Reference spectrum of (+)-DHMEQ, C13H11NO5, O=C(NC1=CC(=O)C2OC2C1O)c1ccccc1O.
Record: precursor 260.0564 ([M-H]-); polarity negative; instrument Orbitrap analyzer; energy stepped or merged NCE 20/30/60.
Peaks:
41.9981:25 78.0345:17 91.0185:10 93.0341:94 94.0294:25 95.0134:18 96.0451:7 112.0400:10 118.0295:28 122.0244:66 123.0084:59 136.0400:100 137.0240:83 140.0350:77 242.0451:39 260.0555:40
